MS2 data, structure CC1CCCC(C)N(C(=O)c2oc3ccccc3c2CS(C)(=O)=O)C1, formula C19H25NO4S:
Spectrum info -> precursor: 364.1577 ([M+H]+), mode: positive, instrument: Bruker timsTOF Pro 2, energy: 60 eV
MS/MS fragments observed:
131.050 ... 100 C9H7O+ | 159.044 ... 91 C10H7O2+ | 103.055 ... 39 C8H7+ | 174.056 ... 10 C10H8NO2+ | 77.039 ... 8 C6H5+ | 146.061 ... 7 C9H8NO+ | 115.055 ... 5 C9H7+ | 91.055 ... 4 C7H7+ | 145.065 ... 3 | 119.049 ... 3 C8H7O+
Collision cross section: 182.8
